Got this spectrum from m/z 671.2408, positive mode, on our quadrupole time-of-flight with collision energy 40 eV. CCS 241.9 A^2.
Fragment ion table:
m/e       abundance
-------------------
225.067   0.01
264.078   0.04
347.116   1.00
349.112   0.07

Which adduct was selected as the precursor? [2M+Na]+
What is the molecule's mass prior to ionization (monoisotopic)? 324.1256
Give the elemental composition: C14H20N4O3S
What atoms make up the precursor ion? C28H40N8NaO6S2+
Q: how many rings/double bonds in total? 7
Structure, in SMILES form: NS(=O)(=O)c1ccccc1N1CCN(C(=O)NC2CC2)CC1
